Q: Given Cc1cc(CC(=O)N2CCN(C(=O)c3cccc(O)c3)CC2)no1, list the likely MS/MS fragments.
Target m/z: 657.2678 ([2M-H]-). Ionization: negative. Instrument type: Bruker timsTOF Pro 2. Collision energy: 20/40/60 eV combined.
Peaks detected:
30-100%: 328.131 [C17H18N3O4-]. 5-30%: 286.119 [C15H16N3O3-] / 259.072 / 205.098 [C11H13N2O2-] / 205.062 [C10H9N2O3-] / 122.025 [C6H4NO2-]. 0-5%: 258.090 [C13H12N3O3-] / 165.067 [C8H9N2O2-] / 162.059 / 136.042 [C7H6NO2-] / 123.055 [C6H7N2O-] / 96.046 [C5H6NO-] / 96.010 / 94.029 [C5H4NO-].
Ion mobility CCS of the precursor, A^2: 245.5
